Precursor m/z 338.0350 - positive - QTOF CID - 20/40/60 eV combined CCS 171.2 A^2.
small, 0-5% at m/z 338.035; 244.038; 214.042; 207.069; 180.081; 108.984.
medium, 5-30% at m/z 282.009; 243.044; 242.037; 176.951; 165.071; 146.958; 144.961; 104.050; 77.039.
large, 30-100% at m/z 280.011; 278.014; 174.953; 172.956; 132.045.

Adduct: [M+H]+
Precursor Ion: C16H14Cl2NO3+
Fragments: 278.014 C14H10Cl2NO+, 172.956 C7H3Cl2O+, 144.961 C6H3Cl2+, 132.045 C8H6NO+, 77.039 C6H5+
Formula: C16H13Cl2NO3
Smiles: COC(=O)Cc1cccc(NC(=O)c2c(Cl)cccc2Cl)c1
Name: methyl 2-[3-(2,6-dichlorobenzamido)phenyl]acetate
